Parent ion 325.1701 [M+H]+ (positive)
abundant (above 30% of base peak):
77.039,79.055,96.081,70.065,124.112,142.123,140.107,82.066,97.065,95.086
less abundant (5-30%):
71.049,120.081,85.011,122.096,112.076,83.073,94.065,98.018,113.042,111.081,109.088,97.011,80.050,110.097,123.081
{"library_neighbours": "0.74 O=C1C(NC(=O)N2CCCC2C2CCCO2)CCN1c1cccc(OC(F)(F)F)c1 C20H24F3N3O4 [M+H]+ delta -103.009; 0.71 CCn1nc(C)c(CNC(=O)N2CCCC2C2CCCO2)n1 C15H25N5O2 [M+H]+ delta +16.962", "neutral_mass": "324.1620", "candidate_formulas": "C15H24N4O2S (+2.5 ppm), C17H25ClN2O2 (+7.3 ppm), C12H28N4O2S2 (-7.8 ppm); 32 CHNOPSFCl formulas within 10 ppm", "formula": "C15H24N4O2S", "diagnostic_ions": "70.065 = pyrrolinium (proline/pyrrolidine immonium)", "smiles": "CC(C)c1nnc(CNC(=O)N2CCCC2C2CCCO2)s1", "instrument": "Bruker timsTOF Pro 2", "collision_energy": "60 eV", "ccs": "177.4"}
